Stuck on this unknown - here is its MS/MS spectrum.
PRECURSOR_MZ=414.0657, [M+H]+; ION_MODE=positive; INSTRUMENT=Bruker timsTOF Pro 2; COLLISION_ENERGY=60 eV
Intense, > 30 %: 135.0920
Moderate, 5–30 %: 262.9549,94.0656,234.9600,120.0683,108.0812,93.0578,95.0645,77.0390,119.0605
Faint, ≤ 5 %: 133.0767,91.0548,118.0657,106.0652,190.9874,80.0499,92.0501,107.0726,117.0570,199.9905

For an [M+H]+ ion, the uncharged species has mass 414.0657 - 1.0073 = 413.0584 Da.
formula_candidates=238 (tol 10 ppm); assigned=C18H15ClF3N3OS; error=+1.9 ppm; rdbe=11
Reading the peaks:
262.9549 C10H3ClF3OS+, loss of C8H13N3
234.9600 C9H3ClF3S+, loss of C9H13N3O
135.0920 C8H11N2+, loss of C10H5ClF3NOS
120.0683 C7H8N2+, loss of C11H8ClF3NOS
108.0812 C7H10N+, loss of C11H6ClF3N2OS
94.0656 C6H8N+, loss of C12H8ClF3N2OS
93.0578 C6H7N+, loss of C12H9ClF3N2OS
Record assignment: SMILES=C1CCc2c(cnn2C)C1NC(=O)c1sc2cc(C(F)(F)F)ccc2c1Cl; formula=C18H15ClF3N3OS
